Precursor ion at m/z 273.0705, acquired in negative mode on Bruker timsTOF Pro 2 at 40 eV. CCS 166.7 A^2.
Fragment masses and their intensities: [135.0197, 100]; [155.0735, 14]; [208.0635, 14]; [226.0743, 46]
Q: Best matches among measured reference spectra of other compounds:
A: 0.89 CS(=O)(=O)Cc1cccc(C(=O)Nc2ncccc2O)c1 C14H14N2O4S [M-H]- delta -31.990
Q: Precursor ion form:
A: [M-H]-
Q: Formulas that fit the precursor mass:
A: C6H16ClFN6OS (-0.4 ppm), C14H14N2O2S (+0.6 ppm), C9H9F3N6O (-4.4 ppm), C19H11FO (-5.9 ppm), C16H15ClO2 (+6.3 ppm); 40 CHNOPSFCl formulas within 10 ppm
Q: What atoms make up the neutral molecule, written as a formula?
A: C14H14N2O2S
Q: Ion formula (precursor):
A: C14H13N2O2S-
Q: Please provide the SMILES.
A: CSCc1cccc(C(=O)Nc2ncccc2O)c1
